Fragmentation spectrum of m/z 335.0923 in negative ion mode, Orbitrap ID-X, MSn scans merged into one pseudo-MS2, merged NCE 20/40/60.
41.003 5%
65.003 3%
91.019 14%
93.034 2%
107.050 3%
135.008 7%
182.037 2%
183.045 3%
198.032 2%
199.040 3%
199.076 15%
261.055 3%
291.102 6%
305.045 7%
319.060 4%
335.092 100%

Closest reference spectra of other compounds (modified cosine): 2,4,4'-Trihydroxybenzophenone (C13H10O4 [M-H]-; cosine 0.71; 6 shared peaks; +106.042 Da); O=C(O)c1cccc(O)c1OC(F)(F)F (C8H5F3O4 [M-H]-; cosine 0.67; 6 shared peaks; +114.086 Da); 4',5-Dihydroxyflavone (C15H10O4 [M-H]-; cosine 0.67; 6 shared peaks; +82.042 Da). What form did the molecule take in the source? [M-H]-. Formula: C20H16O5. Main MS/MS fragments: 305.045 C18H9O5-; 291.102 C19H15O3-; 91.019 C6H3O-. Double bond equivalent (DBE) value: 13. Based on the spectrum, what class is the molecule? Isoflavonoids. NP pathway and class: Shikimates and Phenylpropanoids > Isoflavonoids > Isoflavones. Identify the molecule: Glabrone. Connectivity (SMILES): CC1(C)C=Cc2c(ccc(-c3coc4cc(O)ccc4c3=O)c2O)O1. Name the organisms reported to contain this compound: Glycyrrhiza glabra, Glycyrrhiza uralensis, among others.
